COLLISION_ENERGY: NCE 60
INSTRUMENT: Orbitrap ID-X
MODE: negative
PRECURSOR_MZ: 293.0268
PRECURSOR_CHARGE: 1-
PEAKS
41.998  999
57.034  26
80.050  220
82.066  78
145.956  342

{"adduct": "[M-H]-", "formula": "C11H13Cl2FN2O2", "diagnostic_ions": "41.998 = cyanate", "smiles": "CC(C)(O)C(F)CNC(=O)c1cnc(Cl)cc1Cl", "name": "(R)-4,6-DICHLORO-N-(2-FLUORO-3-HYDROXY-3-METHYLBUTYL)NICOTINAMIDE"}
